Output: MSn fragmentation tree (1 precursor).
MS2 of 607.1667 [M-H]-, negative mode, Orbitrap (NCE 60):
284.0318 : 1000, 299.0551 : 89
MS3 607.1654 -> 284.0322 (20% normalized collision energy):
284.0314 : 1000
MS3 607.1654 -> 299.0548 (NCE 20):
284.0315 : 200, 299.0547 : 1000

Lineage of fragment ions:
C28H31O15- -(C13H23O9)-> C15H8O6-
C28H31O15- -(C12H20O9)-> C16H11O6-
1. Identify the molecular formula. C28H32O15
2. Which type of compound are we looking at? Phenylpropanoids and polyketides > Flavonoids > Flavonoid glycosides
3. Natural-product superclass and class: Shikimates and Phenylpropanoids > Flavonoids > Flavones
4. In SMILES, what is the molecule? COc1ccc(-c2cc(=O)c3c(O)cc(OC4OC(COC5OC(C)C(O)C(O)C5O)C(O)C(O)C4O)cc3o2)cc1O
5. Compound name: diosmin
6. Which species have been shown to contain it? Citrus reticulata, Citrus deliciosa, Pratia nummularia and 18 more
